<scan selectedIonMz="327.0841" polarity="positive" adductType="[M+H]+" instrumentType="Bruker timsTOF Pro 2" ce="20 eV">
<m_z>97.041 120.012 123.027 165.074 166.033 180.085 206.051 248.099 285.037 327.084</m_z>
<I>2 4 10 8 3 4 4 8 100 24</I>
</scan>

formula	C14H18N2O3S2
smiles	CC(C)c1ccc(SCc2nc(CS(C)(=O)=O)no2)cc1
